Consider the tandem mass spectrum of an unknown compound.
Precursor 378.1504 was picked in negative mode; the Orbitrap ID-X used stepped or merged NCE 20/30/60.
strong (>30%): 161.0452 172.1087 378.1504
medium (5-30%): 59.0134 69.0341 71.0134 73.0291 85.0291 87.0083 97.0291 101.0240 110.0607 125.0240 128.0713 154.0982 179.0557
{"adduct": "[M-H]-", "formula": "C14H25N3O9", "smiles": "CC1OC(OC2C(O)C(O)C(O)C(O)C2O)C(N)CC1N=C(N)C(=O)O", "name": "Kasuminl"}
